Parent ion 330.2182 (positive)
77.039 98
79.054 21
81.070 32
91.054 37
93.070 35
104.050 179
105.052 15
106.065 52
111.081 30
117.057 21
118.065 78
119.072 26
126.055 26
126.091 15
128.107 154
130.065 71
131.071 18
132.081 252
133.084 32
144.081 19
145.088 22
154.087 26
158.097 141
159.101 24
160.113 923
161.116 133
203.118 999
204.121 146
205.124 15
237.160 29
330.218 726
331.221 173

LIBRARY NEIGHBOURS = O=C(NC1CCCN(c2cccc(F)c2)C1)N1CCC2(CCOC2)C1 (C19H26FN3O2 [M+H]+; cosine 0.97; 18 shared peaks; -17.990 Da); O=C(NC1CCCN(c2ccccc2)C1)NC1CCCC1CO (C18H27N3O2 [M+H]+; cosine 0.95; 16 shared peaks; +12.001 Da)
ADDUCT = [M+H]+
FORMULA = C19H27N3O2
FRAGMENTS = 203.118 C12H15N2O+; 160.113 C11H14N+; 132.081 C9H10N+
DIAGNOSTIC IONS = 77.039 = phenyl
SMILES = N1(C(=O)NC2CCCN(c3ccccc3)C2)CCC2(CCOC2)C1
INSTRUMENT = Bruker timsTOF Pro 2
COLLISION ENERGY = 20/40/60 eV combined
CCS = 184.3
